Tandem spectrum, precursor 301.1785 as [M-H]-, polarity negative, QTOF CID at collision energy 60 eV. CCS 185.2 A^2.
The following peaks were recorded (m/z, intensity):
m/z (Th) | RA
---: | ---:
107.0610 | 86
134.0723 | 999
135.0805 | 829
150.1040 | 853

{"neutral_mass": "302.1855", "fragments": "150.1040 C8H12N3-; 134.0723 C7H8N3-; 107.0610 C6H7N2-", "formula": "C15H22N6O", "rdbe": "8", "groups": "urea, pyrazole, pyrimidine", "smiles": "CC(NC(=O)Nc1cnc(C(C)(C)C)nc1)c1cnn(C)c1"}
